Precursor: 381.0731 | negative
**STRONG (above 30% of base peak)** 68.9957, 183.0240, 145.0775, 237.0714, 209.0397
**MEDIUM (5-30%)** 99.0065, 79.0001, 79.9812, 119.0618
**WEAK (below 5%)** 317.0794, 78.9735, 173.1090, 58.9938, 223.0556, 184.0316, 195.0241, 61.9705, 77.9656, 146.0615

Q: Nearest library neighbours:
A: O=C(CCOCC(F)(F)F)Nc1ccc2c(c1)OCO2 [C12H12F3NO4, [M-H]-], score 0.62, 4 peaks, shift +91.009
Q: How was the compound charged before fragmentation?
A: [M-H]-
Q: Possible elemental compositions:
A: C13H19ClF4O6 (-0.7 ppm), C12H19F5N2O2S2 (-1.1 ppm), C14H17F3N2O5S (-1.7 ppm), C14H23ClF4OS2 (-2.9 ppm), C20H15FN2O3S (+4.3 ppm); 92 CHNOPSFCl formulas within 5 ppm
Q: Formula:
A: C14H17F3N2O5S
Q: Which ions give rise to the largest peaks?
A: 99.0065 C2H2F3O-; 79.0001 C2HF2O-; 68.9957 CF3-
Q: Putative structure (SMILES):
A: NS(=O)(=O)c1ccc(N2CCCC(OCC(F)(F)F)C2)c(C(=O)O)c1
Q: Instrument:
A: Orbitrap ID-X
Q: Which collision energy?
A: NCE 60
